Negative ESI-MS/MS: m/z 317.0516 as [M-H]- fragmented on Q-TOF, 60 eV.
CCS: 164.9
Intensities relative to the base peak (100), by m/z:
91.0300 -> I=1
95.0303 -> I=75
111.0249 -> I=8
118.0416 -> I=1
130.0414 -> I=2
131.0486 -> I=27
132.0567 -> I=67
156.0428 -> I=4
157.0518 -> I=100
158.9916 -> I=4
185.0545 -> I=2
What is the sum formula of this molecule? C14H11FN4O2S. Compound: 4-fluoro-N-[4-(1H-pyrazol-1-yl)pyridin-3-yl]benzene-1-sulfonamide. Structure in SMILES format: O=S(=O)(Nc1cnccc1-n1cccn1)c1ccc(F)cc1.
